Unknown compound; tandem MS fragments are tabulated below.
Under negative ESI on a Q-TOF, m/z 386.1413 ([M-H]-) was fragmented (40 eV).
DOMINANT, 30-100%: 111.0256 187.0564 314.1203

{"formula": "C21H22FNO5", "smiles": "N(CCC(=O)O)(C(=O)c1ccc(Oc2cccc(F)c2)cc1)C1CCOCC1"}
